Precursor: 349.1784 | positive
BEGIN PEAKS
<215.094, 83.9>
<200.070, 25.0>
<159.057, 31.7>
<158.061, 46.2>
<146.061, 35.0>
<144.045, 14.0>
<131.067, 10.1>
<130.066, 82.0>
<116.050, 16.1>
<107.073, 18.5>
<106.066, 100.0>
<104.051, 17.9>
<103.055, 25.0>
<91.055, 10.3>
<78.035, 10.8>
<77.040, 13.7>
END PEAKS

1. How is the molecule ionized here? [M+H]+
2. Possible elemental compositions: C19H20N6O (+3.6 ppm), C19H28N2S2 (+5.0 ppm), C18H24N2O5 (+7.5 ppm), C16H26F2N2O2S (+8.1 ppm); 51 CHNOPSFCl formulas within 10 ppm
3. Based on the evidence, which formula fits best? C19H20N6O
4. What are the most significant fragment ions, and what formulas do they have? 215.094 C11H11N4O+; 200.070 C10H8N4O+; 116.050 C8H6N+; 106.066 C7H8N+; 104.051 C7H6N+
5. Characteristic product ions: 77.040 = phenyl
6. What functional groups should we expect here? secondary amine, benzene ring, pyridine, pyrimidine
7. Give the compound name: 4,7-dimethyl-1-({[1-(pyridin-3-yl)ethyl]amino}methyl)-4H,5H-[1,2,4]triazolo[4,3-a]quinazolin-5-one
8. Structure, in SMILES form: c1cc2c(cc1C)c(=O)n(C)c1nnc(CNC(C)c3cccnc3)n21
9. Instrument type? Bruker timsTOF Pro 2
10. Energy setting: 60 eV
11. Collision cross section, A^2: 178.9
